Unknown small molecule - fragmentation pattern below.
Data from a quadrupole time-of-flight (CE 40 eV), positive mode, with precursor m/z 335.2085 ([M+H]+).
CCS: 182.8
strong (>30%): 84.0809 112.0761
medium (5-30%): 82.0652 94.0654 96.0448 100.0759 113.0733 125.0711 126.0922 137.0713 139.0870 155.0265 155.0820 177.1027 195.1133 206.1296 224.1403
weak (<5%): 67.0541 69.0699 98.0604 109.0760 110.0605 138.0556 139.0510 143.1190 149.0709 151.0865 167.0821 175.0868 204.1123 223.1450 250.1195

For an [M+H]+ ion, the uncharged species has mass 335.2085 - 1.0073 = 334.2012 Da.
Note: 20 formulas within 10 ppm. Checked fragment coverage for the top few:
C10H26N10OS +0.1 ppm, 88%
C17H26N4O3 +2.2 ppm, 93%
C11H27N8O2P +5.3 ppm, 90%
C10H23FN10O2 +6.8 ppm, 91%
The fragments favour C17H26N4O3 (+2.2 ppm; RDBE 7).
Reading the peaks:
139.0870 C7H11N2O+, loss of C10H16N2O2
137.0713 C7H9N2O+, loss of C10H18N2O2
113.0733 C5H9N2O+, loss of C12H18N2O2
112.0761 C6H10NO+, loss of C11H17N3O2
84.0809 C5H10N+, loss of C12H17N3O3; tetrahydropyridinium (piperidine type)
Cleavage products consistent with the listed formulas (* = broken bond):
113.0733 *NCc1cc(C)on1
112.0761 *C(=O)NC1CCCC1
84.0809 *NC1CCCC1
Match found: C17H26N4O3 / Cc1cc(CNC(=O)C2CCCN(C(=O)NC3CCCC3)C2)no1
